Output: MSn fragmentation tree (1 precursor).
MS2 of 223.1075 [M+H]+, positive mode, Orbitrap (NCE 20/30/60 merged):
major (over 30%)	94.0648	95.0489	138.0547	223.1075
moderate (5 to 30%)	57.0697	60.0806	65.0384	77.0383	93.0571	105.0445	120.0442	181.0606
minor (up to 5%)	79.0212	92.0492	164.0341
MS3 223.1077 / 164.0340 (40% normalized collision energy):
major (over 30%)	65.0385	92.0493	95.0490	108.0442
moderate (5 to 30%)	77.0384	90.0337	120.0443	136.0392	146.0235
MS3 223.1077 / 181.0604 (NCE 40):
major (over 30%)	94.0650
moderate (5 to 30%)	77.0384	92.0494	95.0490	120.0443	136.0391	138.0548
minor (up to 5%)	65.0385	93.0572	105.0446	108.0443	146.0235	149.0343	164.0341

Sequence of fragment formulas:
C11H15N2O3+, minus C3H9N gives C8H6NO3+
C11H15N2O3+, minus C3H6 gives C8H9N2O3+
FORMULA: C11H14N2O3
SMILES: CC(C)NC(=O)Nc1ccc(C(=O)O)cc1
